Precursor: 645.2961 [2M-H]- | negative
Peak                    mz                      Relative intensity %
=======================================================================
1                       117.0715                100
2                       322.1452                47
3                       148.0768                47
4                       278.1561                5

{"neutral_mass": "323.1521", "formula": "C20H21NO3", "smiles": "Cc1cccc(C(=O)N2CC(C(=O)O)C(c3ccccc3)C2)c1C", "instrument": "Bruker timsTOF Pro 2", "collision_energy": "60 eV", "ccs": "255.8"}
